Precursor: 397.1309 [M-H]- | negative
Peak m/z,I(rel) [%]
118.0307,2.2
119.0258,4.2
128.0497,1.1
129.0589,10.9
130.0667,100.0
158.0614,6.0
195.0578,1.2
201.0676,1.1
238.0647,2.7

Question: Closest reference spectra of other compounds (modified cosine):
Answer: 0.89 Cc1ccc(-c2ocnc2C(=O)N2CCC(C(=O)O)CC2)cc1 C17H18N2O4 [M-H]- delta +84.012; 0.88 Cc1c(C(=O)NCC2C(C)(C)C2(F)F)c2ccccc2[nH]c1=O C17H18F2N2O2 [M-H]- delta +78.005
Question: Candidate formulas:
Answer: C23H18N4O3 (+0.7 ppm), C10H17F3N10O4 (-1.1 ppm), C18H21F3N4OS (-1.6 ppm), C16H15FN10O2 (+4.6 ppm), C11H15F5N10O (+7.9 ppm); 152 CHNOPSFCl formulas within 10 ppm
Question: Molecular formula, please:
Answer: C23H18N4O3
Question: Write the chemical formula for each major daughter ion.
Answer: 158.0614 C10H8NO-, 130.0667 C9H8N-, 129.0589 C9H7N-, 119.0258 C6H3N2O-
Question: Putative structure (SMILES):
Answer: Cc1ccc(-c2ocnc2C(=O)Nc2cccc(C(=O)Nc3ccccn3)c2)cc1
Question: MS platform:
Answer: Bruker timsTOF Pro 2
Question: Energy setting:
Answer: 60 eV
Question: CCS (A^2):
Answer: 204.8
